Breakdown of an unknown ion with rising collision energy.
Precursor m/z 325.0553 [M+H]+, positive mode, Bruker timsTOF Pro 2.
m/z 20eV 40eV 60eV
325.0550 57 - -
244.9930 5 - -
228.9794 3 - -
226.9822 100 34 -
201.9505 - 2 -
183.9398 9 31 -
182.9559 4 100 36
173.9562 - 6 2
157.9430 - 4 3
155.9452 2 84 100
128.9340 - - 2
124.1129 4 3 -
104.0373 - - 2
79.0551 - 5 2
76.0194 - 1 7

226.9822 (C8H8BrN2O+) dominates at low energy and 155.9452 (C5H3BrN+) at high energy.
1. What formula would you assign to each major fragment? 226.9822 C8H8BrN2O+, 183.9398 C6H3BrNO+, 182.9559 C6H4BrN2+, 155.9452 C5H3BrN+
2. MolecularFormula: C14H17BrN2O2
3. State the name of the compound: 4-(3-bromopyridine-2-carbonyl)-octahydro-2H-1,4-benzoxazine
4. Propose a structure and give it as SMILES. O=C(c1ncccc1Br)N1CCOC2CCCCC21
